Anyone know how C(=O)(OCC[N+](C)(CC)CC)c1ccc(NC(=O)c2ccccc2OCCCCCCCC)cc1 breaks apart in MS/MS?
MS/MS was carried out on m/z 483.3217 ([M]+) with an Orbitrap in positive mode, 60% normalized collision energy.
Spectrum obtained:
ProductMz|abundance
55.054|0.21
69.069|0.24
97.101|0.08
107.049|0.33
119.049|0.28
121.028|1.00
123.044|0.09
131.049|0.11
145.065|0.09
164.070|0.10
165.055|0.42
233.154|0.07
